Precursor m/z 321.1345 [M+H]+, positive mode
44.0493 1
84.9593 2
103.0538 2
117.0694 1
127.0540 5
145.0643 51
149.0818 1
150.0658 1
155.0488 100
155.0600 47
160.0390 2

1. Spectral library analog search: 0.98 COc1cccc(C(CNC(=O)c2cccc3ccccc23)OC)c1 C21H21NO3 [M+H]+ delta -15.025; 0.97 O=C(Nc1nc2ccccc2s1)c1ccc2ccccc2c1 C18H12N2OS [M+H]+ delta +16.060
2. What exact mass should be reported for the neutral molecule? 320.1273
3. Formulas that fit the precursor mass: C18H16N4O2 (-0.3 ppm), C12H23F3O4S (+1.0 ppm), C13H17ClN8 (+2.4 ppm), C11H16N10S (-2.5 ppm), C13H16F4N4O (+3.7 ppm); 27 CHNOPSFCl formulas within 5 ppm
4. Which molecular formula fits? C18H16N4O2
5. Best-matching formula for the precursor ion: C18H17N4O2+
6. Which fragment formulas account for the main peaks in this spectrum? 155.0488 C11H7O+; 127.0540 C10H7+
7. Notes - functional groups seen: amide; benzene ring
8. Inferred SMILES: O=C(NCCNC(=O)c1cnccn1)c1ccc2ccccc2c1
9. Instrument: Orbitrap ID-X
10. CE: 60% (normalized)
